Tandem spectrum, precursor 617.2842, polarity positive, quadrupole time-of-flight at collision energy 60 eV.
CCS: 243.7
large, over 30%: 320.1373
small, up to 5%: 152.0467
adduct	[2M+Na]+
formula	C17H19N3O2
smiles	CC(C)N1CCC(NC(=O)c2nccc3ccccc23)C1=O
